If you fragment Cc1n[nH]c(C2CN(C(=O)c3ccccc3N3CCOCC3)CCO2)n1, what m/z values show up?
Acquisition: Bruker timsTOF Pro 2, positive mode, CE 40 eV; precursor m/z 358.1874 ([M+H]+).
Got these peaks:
| mz | RelativeIntensity | assignment |
| :--- | :--- | :--- |
| 190.0865 | 695 | C11H12NO2+ |
| 172.0768 | 166 | C11H10NO+ |
| 162.0917 | 54 | C10H12NO+ |
| 160.0758 | 458 | C10H10NO+ |
| 146.0606 | 286 | C9H8NO+ |
| 144.0810 | 999 | C10H10N+ |
| 143.0737 | 52 | C10H9N+ |
| 134.0602 | 44 | C8H8NO+ |
| 132.0809 | 290 | C9H10N+ |
| 132.0456 | 49 | C8H6NO+ |
| 118.0651 | 97 | C8H8N+ |
| 117.0705 | 84 | C9H9+ |
| 117.0579 | 63 | C8H7N+ |
| 105.0337 | 249 | C7H5O+ |
| 77.0392 | 44 | C6H5+ |
| 73.0293 | 48 |  |
CCS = 176.8
